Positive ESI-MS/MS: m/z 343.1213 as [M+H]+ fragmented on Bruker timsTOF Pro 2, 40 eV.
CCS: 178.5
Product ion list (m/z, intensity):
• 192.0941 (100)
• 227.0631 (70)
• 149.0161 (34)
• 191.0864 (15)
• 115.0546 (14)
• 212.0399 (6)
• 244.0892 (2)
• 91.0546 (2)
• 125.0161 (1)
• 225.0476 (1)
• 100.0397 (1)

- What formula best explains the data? C19H19ClN2O2
- SMILES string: CC(=O)NCC(=O)N1Cc2cc(Cl)ccc2CC1c1ccccc1
